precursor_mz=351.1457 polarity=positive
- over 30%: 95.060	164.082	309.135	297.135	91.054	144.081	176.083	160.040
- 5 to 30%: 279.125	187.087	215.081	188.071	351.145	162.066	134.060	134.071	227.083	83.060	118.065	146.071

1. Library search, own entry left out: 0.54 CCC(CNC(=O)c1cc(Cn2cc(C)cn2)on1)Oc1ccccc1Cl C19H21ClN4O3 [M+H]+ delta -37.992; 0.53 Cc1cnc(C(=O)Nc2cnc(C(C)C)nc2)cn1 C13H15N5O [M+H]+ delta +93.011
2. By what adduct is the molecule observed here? [M+H-NH3]+
3. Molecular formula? C19H21N5O3
4. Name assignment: 3-(1-{5-[(4-methyl-1H-pyrazol-1-yl)methyl]-1,2-oxazol-3-yl}-N-(3-methylphenyl)formamido)propanamide
5. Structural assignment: Cc1cccc(N(CCC(N)=O)C(=O)c2cc(Cn3cc(C)cn3)on2)c1
6. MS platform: Bruker timsTOF Pro 2
7. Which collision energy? stepped 20/40/60 eV
8. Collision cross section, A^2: 185.6
